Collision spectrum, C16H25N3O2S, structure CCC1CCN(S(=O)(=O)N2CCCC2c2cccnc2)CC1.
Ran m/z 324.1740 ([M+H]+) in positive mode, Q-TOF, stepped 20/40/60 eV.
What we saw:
BEGIN PEAKS
pico 80.050 intens. 40 [C5H6N+]
pico 93.058 intens. 57 [C6H7N+]
pico 105.045 intens. 102 [C6H5N2+]
pico 112.113 intens. 130 [C7H14N+]
pico 118.032 intens. 31 [C4H8NOS+]
pico 118.066 intens. 48 [C8H8N+]
pico 119.061 intens. 237 [C7H7N2+]
pico 119.073 intens. 41 [C8H9N+]
pico 120.070 intens. 200 [C7H8N2+]
pico 147.092 intens. 140 [C9H11N2+]
pico 149.108 intens. 70 [C9H13N2+]
pico 324.175 intens. 999 [C16H26N3O2S+]
END PEAKS
Collision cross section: 179.8
